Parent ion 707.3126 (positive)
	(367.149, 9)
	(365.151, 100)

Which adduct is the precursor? [2M+Na]+. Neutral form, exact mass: 342.1613. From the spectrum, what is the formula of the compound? C16H26N2O4S. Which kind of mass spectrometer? Bruker timsTOF Pro 2. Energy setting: 20 eV. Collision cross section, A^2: 256.2.
